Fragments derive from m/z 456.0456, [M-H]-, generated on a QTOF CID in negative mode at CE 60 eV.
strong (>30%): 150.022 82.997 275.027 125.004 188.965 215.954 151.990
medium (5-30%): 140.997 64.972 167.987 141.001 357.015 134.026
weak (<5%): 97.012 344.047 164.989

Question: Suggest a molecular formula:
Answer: C18H20ClN3O5S2
Question: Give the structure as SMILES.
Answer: CN(CC(=O)Nc1ccc(Cl)c(S(=O)(=O)N2CCOCC2)c1)C(=O)c1cccs1
